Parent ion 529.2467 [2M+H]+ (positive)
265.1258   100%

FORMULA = C13H14F2N4
FRAGMENTS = 265.1258 C13H15F2N4+
INSTRUMENT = Bruker timsTOF Pro 2
COLLISION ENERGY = 20 eV
